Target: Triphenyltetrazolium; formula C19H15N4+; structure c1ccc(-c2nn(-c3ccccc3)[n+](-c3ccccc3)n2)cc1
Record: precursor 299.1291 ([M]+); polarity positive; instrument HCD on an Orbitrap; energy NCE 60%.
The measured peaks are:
51.023 8
53.038 10
77.038 74 C6H5+
91.041 16
95.049 100
105.045 17
167.073 2
